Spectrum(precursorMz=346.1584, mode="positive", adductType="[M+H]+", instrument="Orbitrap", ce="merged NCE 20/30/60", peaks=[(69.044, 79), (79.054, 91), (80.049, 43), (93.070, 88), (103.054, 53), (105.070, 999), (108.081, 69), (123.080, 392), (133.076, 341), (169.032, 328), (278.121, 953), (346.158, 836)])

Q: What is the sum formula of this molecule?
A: C18H23N3O2S
Q: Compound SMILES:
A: C1C2CCC(CC1n1ccnc1)N2S(=O)(=O)c1ccc(C)cc1C
